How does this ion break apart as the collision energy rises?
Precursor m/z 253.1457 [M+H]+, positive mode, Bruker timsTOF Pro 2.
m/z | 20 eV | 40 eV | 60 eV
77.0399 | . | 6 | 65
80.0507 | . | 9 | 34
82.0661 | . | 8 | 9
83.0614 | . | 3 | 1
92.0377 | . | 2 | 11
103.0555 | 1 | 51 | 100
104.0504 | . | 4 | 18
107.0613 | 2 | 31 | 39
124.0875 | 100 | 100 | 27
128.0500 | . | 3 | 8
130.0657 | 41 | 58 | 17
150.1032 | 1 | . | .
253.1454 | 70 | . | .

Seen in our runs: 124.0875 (C6H10N3+) tops the low-energy scan, 103.0555 (C8H7+) tops the high-energy scan.
Q: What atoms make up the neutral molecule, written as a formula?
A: C15H16N4
Q: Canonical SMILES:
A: Cc1cnc(NC(C)c2ccc(C#N)cc2)nc1C
Q: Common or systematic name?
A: 4-{1-[(4,5-dimethylpyrimidin-2-yl)amino]ethyl}benzonitrile
